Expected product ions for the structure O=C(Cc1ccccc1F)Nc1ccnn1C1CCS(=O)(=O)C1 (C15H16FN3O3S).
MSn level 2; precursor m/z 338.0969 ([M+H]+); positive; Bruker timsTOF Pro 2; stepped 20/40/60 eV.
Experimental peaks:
30-100%: 109.0453 / 202.0673 / 338.0975
5-30%: 84.0562 / 119.0168 / 220.0889
0-5%: 83.0297
